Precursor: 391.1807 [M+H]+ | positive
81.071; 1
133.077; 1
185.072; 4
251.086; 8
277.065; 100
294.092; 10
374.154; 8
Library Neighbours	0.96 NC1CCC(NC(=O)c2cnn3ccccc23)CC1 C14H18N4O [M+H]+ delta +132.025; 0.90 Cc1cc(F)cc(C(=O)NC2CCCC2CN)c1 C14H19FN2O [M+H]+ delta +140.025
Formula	C19H26N4O3S
Smiles	C1CC(n2c(C)nc3cc(C(=O)NC4CCCCC4N)ccc32)CS1(=O)=O
Instrument	Bruker timsTOF Pro 2
Collision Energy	40 eV
Ccs	205.6
